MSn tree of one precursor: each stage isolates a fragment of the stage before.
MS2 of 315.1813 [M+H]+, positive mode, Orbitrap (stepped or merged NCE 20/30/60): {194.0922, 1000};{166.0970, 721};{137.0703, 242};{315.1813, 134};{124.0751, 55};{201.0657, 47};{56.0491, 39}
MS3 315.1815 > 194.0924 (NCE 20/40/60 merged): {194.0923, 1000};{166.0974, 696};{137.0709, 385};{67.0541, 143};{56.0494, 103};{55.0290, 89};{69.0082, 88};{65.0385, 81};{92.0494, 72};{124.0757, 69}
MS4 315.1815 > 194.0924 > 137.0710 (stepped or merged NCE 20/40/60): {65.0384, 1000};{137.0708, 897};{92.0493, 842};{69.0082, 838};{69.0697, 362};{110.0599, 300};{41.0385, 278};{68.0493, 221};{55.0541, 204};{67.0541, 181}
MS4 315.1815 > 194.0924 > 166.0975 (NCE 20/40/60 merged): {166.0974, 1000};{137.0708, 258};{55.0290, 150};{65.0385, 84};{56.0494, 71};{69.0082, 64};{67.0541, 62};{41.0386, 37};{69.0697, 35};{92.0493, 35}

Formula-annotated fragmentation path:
C17H23N4O2+ -(C8H11N)-> C9H12N3O2+ -(C2H3NO)-> C7H9N2O+
C17H23N4O2+ -(C8H11N)-> C9H12N3O2+ -(CO)-> C8H12N3O+
Formula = C17H22N4O2
Smiles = Nc1nc(CC)c(C)c(=O)n1CC(=O)Nc1cccc(C)c1C
